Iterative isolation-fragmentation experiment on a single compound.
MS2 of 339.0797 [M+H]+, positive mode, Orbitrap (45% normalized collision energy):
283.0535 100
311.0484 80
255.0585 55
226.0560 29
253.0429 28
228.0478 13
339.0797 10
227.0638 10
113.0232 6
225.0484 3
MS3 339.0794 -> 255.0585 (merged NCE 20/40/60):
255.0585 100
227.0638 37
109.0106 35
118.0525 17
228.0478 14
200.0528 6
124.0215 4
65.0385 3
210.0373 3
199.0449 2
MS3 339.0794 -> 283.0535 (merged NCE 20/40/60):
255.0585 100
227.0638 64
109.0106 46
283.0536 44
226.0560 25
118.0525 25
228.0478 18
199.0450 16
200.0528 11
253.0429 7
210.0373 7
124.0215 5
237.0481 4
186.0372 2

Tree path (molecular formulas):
C18H15N2O3S+ -(C4H4O2)-> C14H11N2OS+
C18H15N2O3S+ -(C3H4O)-> C15H11N2O2S+
Chemical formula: C18H14N2O3S. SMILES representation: O=C(Nc1ccc(-c2nc3ccccc3s2)cc1)C1=COCCO1.
